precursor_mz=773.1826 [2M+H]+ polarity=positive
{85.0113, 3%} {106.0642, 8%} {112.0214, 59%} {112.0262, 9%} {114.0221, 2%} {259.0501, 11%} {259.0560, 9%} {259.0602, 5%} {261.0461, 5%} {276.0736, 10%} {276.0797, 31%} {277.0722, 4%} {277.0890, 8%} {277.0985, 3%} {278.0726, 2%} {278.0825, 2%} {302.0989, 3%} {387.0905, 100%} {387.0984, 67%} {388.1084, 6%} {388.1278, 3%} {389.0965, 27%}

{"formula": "C18H18N4O2S2", "smiles": "CC(NC(=O)c1ccc(C(=O)NC(C)c2cncs2)cc1)c1cncs1", "instrument": "Bruker timsTOF Pro 2", "collision_energy": "stepped 20/40/60 eV", "ccs": "267.3"}
